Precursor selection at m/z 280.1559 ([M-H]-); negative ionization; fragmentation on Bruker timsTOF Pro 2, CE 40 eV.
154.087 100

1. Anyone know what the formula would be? C15H23NO4
2. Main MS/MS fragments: 154.087 C8H12NO2-
3. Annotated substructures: carboxylic acid; amide; pyrrolidine
4. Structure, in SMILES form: O=C(O)C1C2CCCC2CN1C(=O)CCC1CCOC1
5. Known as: 2-[3-(oxolan-3-yl)propanoyl]-octahydrocyclopenta[c]pyrrole-1-carboxylic acid
